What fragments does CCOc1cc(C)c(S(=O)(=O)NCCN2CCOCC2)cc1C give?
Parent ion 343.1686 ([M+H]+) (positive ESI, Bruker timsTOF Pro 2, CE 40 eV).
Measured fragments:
70.065 [3.5]
77.039 [5.7]
84.081 [2.4]
91.055 [5.6]
93.070 [4.5]
100.076 [27.2]
103.055 [2.5]
112.076 [4.0]
114.092 [34.1]
121.066 [100.0]
137.060 [12.3]
149.097 [26.0]
163.040 [2.2]
165.092 [10.9]
193.064 [5.7]
213.059 [6.6]
256.100 [2.7]
